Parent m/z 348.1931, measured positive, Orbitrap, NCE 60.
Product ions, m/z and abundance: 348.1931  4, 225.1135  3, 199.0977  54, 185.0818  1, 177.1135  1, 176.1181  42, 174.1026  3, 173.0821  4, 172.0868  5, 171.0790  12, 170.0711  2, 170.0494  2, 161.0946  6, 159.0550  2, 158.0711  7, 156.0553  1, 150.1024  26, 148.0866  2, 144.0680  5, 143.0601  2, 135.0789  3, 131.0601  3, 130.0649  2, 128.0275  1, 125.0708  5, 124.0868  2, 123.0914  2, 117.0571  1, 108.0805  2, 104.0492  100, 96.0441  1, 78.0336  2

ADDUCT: [M+H]+
NEUTRAL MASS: 347.1858
PRECURSOR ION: C19H22N7+
FORMULA: C19H21N7
RDBE: 13
GROUPS: pyridine; piperazine; pyrimidine
SMILES: CCc1cnc(N2CCN(c3ccc(-c4ccncc4)nn3)CC2)nc1
